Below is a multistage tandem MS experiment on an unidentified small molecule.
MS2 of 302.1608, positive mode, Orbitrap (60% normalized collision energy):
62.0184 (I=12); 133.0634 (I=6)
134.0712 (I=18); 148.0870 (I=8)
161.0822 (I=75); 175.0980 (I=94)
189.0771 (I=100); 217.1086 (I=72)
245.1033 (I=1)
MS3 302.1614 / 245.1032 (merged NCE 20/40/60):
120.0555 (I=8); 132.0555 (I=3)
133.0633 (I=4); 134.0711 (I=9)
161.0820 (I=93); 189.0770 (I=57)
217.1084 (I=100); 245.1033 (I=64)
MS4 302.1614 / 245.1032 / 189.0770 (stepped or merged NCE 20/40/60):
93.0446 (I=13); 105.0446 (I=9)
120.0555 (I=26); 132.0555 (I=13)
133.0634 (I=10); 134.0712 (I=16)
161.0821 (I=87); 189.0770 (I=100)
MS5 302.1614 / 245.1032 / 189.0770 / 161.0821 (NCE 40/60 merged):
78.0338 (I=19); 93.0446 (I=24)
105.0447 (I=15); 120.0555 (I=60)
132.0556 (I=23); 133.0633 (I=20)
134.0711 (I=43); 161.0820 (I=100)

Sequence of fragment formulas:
C15H20N5O2+, minus C3H7N gives C12H13N4O2+, minus C3H4O gives C9H9N4O+, minus CO gives C8H9N4+
Question: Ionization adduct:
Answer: [M+H]+
Question: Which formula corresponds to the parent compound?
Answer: C15H19N5O2
Question: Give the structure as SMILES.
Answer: Cn1c(N2CCOC(C(=O)NC3CC3)C2)nc2cccnc21
